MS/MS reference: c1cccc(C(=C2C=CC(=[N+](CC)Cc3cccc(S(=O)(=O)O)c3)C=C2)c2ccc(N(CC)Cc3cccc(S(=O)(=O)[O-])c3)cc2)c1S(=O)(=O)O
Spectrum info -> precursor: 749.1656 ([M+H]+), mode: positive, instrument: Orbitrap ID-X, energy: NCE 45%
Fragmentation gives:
strong (>30%): 171.011 [C7H7O3S+] 272.038 [C14H10NO3S+] 284.144 306.080
medium (5-30%): 136.076 192.081 208.112 [C15H14N+] 236.107 288.069 [C15H14NO3S+] 312.162 327.185 458.073 [C22H20NO6S2+]
weak (<5%): 208.076 286.054 [C15H12NO3S+] 483.173 563.128
